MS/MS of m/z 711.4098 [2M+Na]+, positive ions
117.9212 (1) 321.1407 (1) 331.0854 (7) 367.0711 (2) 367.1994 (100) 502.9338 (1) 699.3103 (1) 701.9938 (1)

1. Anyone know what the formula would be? C20H28N2O3
2. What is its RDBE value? 8
3. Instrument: Bruker timsTOF Pro 2
4. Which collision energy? 20 eV
5. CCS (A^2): 251.4
